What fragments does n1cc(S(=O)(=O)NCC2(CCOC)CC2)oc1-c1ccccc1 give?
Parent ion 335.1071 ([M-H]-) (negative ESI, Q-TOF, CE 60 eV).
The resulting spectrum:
144.0458 / 100 "C9H6NO-", 117.0344 / 95, 116.0506 / 71 "C8H6N-", 158.0482 / 53, 143.0612 / 44,
102.0346 / 17, 105.0446 / 13, 126.0339 / 6 "C9H4N-", 161.0484 / 3
Collision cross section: 182.8
